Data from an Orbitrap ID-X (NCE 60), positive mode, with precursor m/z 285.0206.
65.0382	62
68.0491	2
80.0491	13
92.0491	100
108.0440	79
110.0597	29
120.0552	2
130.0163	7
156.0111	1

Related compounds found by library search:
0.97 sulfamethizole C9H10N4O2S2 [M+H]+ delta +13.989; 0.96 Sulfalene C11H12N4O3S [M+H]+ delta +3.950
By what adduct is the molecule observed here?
[M+H]+
Anyone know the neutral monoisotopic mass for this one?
284.0135
Possible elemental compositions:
C10H9ClN4O2S (-0.5 ppm), C8H11ClFN2O4P (+1.5 ppm), C13H10F2OS2 (-2.8 ppm), C15H5FO5 (+4.3 ppm); 30 CHNOPSFCl formulas within 5 ppm
Which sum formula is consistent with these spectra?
C10H9ClN4O2S
Superclass/class:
Benzene and substituted derivatives / Benzenesulfonamides
Structural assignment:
Nc1ccc(S(=O)(=O)Nc2ccc(Cl)nn2)cc1
Proper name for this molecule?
Sulfachloropyridazine
